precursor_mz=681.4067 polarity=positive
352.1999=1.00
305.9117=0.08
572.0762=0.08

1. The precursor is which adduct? [2M+Na]+
2. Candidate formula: C19H27N3O2
3. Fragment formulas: 352.1999 C19H27N3NaO2+
4. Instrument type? Bruker timsTOF Pro 2
5. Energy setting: 60 eV
